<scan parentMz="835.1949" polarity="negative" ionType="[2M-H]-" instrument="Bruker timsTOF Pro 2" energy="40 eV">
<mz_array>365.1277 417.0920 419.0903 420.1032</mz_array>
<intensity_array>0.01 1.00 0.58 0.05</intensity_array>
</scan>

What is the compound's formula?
C19H23BrN4O2
